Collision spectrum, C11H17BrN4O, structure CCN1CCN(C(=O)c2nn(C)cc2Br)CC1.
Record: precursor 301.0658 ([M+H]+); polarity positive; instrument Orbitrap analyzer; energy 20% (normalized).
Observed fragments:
strong (>30%): 258.023 [C9H13BrN3O+] 301.066 [C11H18BrN4O+]
medium (5-30%): 186.950 [C5H4BrN2O+] 229.992 [C7H9BrN3O+]
weak (<5%): 113.107 [C6H13N2+] 256.008 [C9H11BrN3O+]
